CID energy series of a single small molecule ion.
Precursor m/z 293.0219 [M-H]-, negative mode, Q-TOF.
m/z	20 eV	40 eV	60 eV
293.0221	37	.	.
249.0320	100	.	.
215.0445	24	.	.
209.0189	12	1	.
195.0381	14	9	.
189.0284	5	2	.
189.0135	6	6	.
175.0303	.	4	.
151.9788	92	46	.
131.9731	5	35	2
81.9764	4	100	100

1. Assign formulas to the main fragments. 249.0320 C9H8F3N2OS-, 209.0189 C9H6FN2OS-, 151.9788 C4HF3NS-
2. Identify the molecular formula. C10H9F3N2O3S
3. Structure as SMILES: O=C(O)C1(C(=O)NCc2nc(C(F)(F)F)cs2)CC1
4. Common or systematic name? 1-({[4-(trifluoromethyl)-1,3-thiazol-2-yl]methyl}carbamoyl)cyclopropane-1-carboxylic acid
